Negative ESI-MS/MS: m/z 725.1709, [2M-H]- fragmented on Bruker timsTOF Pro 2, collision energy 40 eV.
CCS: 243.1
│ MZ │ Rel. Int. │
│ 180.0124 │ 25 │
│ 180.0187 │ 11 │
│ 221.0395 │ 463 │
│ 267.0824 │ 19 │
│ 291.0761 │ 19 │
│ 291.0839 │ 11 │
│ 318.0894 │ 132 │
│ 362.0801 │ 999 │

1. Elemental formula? C16H17N3O5S
2. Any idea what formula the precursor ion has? C32H33N6O10S2-
3. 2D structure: CS(=O)(=O)c1ccccc1-n1cc(C(=O)N2CCCC2C(=O)O)cn1
